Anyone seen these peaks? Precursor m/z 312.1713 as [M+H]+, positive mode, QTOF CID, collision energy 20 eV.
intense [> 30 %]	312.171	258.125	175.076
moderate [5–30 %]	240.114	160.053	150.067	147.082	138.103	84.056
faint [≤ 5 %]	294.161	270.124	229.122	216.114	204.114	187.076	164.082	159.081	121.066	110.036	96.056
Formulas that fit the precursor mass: C10H23ClFN7O (+1.2 ppm), C18H21N3O2 (+2.1 ppm), C16H26NO3P (-3.2 ppm), C12H23F2N3O4 (-5.3 ppm), C11H26N3O5P (+9.7 ppm); 26 CHNOPSFCl formulas within 10 ppm. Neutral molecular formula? C18H21N3O2. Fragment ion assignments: 258.125 C14H16N3O2+; 175.076 C11H11O2+; 138.103 C7H12N3+. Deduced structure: COc1ccccc1C1CC1C(=O)Nc1ccnn1C1CCC1.
